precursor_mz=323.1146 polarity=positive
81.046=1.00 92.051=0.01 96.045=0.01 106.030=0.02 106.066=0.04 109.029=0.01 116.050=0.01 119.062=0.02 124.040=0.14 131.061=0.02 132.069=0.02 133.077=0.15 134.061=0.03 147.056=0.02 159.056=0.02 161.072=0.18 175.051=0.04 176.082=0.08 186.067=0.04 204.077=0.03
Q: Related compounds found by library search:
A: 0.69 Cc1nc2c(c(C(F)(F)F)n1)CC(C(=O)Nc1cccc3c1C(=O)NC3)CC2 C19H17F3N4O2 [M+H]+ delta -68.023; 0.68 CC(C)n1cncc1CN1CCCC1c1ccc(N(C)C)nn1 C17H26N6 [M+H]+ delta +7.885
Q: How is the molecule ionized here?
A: [M+H]+
Q: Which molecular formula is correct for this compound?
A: C17H14N4O3
Q: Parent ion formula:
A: C17H15N4O3+
Q: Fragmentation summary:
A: 186.067 C10H8N3O+, 176.082 C9H10N3O+, 175.051 C9H7N2O2+, 124.040 C6H6NO2+, 81.046 C4H5N2+
Q: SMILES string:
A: N#Cc1cccc(OCc2ccoc2C(=O)NCc2cc[nH]n2)c1
Q: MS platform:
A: Bruker timsTOF Pro 2
Q: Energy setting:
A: 40 eV
Q: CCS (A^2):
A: 168.2
